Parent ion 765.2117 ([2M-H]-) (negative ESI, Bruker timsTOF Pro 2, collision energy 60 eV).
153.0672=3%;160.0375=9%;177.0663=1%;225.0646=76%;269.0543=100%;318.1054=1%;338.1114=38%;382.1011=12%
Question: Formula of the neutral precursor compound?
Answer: C17H16F3N3O4
Question: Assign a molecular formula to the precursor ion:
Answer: C34H31F6N6O8-
Question: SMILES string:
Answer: Cc1c(C(=O)N2CCOCC2C(=O)O)cnn1-c1cccc(C(F)(F)F)c1
Question: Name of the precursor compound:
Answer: 4-{5-methyl-1-[3-(trifluoromethyl)phenyl]-1H-pyrazole-4-carbonyl}morpholine-3-carboxylic acid
